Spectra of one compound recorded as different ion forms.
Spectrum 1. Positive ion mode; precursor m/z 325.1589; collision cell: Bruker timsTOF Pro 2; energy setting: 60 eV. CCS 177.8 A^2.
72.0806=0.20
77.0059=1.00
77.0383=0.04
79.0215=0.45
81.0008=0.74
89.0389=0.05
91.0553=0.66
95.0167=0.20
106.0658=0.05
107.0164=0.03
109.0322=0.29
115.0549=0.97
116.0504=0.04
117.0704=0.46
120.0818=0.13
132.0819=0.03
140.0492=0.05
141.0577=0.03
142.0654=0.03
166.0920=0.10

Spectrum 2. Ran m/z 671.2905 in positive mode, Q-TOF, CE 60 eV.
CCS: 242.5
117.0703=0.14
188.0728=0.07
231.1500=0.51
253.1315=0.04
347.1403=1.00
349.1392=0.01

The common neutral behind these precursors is 324.1516 from 325.1589 as [M+H]+, 324.1506 from 671.2905 as [2M+Na]+.
{"formula": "C16H24N2O3S", "fragments": "from the [M+H]+ precursor, 117.0704 C9H9+; 115.0549 C9H7+; 91.0553 C7H7+; 81.0008 CH5O2S+; 77.0059 C2H5OS+", "name": "3-[1-(ethanesulfonyl)propan-2-yl]-3-methyl-1-(2-phenylcyclopropyl)urea", "smiles": "CCS(=O)(=O)CC(C)N(C)C(=O)NC1CC1c1ccccc1"}
